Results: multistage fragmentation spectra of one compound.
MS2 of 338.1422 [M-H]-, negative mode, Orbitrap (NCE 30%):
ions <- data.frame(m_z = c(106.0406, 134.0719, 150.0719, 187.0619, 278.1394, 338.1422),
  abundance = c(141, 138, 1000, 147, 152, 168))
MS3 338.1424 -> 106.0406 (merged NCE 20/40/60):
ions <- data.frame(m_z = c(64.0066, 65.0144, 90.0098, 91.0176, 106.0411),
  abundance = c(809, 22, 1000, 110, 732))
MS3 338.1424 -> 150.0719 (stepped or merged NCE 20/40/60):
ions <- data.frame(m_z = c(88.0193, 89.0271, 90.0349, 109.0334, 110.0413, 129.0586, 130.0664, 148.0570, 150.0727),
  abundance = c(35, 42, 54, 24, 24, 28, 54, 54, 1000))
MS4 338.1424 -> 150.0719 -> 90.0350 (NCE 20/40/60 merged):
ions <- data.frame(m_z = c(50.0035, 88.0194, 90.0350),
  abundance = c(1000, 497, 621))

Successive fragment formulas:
C18H17FN5O- -(C13H13FN2O)-> C5H4N3-
C18H17FN5O- -(C9H8N4O)-> C9H9FN- -(C3H5F)-> C6H4N-
Neutral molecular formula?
C18H18FN5O
SMILES:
Cn1cc(-c2nn(C)cc2C(=O)Nc2ccc(F)c(C3CC3)c2)cn1
